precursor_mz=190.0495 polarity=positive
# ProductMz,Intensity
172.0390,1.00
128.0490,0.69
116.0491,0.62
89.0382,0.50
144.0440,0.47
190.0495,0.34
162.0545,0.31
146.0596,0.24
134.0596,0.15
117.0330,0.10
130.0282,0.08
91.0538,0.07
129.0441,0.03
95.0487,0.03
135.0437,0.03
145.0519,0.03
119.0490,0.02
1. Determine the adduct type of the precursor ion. [M+H]+
2. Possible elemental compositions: C8H9F2NS (-0.8 ppm), C10H7NO3 (-2.0 ppm), C5H8ClN5O (+2.6 ppm), C5H7F4NO2 (+4.9 ppm)
3. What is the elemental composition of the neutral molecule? C10H7NO3
4. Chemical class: Organoheterocyclic compounds / Isoquinolines and derivatives
5. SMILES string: c12ccccc1c(C(=O)O)c[nH]c2=O
6. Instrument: Orbitrap ID-X
7. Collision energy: NCE 45%
